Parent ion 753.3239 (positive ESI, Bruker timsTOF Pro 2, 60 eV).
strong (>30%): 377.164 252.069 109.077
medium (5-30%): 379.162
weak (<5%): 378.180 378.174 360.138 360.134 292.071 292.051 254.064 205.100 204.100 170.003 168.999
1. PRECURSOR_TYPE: [2M+H]+
2. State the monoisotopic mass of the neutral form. 376.1569
3. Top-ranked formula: C18H24N4O3S
4. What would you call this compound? N-[2-(1-methyl-1H-pyrazol-5-yl)ethyl]-3-(piperidine-1-sulfonyl)benzamide
5. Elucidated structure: Cn1nccc1CCNC(=O)c1cccc(S(=O)(=O)N2CCCCC2)c1
